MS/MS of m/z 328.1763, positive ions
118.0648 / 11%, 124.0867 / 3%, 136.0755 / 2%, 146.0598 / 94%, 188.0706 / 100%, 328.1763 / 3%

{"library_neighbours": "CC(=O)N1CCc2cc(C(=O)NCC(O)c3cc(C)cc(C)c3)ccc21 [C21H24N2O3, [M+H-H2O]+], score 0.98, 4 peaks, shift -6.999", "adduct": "[M+H]+", "candidate_formulas": "C17H21N5O2 (-1.5 ppm), C12H24F3N5S (-4.4 ppm), C10H26FN7S2 (+4.6 ppm); 14 CHNOPSFCl formulas within 5 ppm", "formula": "C17H21N5O2", "fragments": "188.0706 C11H10NO2+, 146.0598 C9H8NO+, 118.0648 C8H8N+", "rdbe": "10", "smiles": "CCc1nc(C(C)NC(=O)c2ccc3c(c2)CCN3C(C)=O)n[nH]1", "instrument": "Orbitrap ID-X", "collision_energy": "NCE 20/30/60 merged"}
